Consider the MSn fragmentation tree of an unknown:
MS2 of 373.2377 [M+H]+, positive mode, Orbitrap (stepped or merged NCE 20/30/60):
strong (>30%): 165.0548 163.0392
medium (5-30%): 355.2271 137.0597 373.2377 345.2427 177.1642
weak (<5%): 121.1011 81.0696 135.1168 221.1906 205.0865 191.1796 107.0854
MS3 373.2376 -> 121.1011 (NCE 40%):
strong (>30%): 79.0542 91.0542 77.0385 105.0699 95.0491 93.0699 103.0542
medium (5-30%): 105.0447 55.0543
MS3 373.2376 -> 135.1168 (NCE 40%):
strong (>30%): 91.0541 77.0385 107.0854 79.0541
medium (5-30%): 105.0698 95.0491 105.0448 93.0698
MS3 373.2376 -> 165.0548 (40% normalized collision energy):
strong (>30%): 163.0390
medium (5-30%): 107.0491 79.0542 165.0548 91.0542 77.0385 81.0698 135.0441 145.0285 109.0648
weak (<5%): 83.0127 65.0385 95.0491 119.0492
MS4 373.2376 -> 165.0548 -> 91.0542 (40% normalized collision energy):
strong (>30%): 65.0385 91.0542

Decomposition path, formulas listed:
C23H33O4+ -(C14H20O4)-> C9H13+
C23H33O4+ -(C13H18O4)-> C10H15+
C23H33O4+ -(C14H24O)-> C9H9O3+ -(C2H2O3)-> C7H7+
FORMULA	C23H32O4
SMILES	CC(=CCc1c(O)cc(C)c(C=O)c1O)CCC1(C)C(C)CCC(=O)C1C
NAME	LL-Z1272.Episilon
